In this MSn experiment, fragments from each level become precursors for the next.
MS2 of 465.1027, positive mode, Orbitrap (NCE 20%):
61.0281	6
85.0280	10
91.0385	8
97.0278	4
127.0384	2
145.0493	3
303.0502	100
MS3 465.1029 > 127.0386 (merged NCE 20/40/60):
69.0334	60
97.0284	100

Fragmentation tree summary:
C21H21O12+ -(C15H14O9)-> C6H7O3+
ADDUCT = [M+H]+
FORMULA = C21H20O12
CLASS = Flavonoids / Flavonoid glycosides
SMILES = O=c1c(OC2OC(CO)C(O)C(O)C2O)c(-c2ccc(O)c(O)c2)oc2cc(O)cc(O)c12
